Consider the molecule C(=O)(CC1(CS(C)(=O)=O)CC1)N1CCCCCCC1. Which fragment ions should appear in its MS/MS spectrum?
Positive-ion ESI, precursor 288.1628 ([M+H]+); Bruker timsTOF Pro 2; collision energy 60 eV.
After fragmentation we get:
Strong (> 30 %): 84.0820 112.1132 114.1289
Medium (5–30 %): 80.0506 82.0665 83.0505 83.0735 95.0865 96.0821 98.0610 98.0985 140.1078
CCS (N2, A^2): 164.4
